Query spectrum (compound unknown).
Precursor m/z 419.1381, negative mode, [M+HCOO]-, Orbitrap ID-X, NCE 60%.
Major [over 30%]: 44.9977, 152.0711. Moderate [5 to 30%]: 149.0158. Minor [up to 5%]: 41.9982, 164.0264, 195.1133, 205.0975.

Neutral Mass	374.1397
Precursor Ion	C21H24ClN2O5-
Formula	C20H23ClN2O3
Groups	amide; imide; benzene ring; aryl chloride
Smiles	CC(C(=O)NC1CCc2cc(Cl)ccc21)N1C(=O)C2CCCCC2C1=O
